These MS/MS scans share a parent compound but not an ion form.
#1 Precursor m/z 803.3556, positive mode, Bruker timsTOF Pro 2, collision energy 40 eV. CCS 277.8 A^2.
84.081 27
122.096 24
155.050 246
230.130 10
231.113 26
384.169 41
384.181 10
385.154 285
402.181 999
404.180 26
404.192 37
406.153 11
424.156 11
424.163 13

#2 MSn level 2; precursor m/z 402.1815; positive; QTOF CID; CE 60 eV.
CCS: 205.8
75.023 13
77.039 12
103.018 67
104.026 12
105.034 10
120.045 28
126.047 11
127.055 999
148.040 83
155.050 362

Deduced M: 401.1742 from 803.3556 as [2M+H]+, 401.1742 from 402.1815 as [M+H]+.
FORMULA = C24H23N3O3
FRAGMENTS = from the [2M+H]+ precursor, 402.181 C24H24N3O3+; 385.154 C24H21N2O3+; 384.169 C24H22N3O2+; 155.050 C11H7O+
SMILES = NC(=O)c1ccc(C(=O)N2CCCC(NC(=O)c3ccc4ccccc4c3)C2)cc1
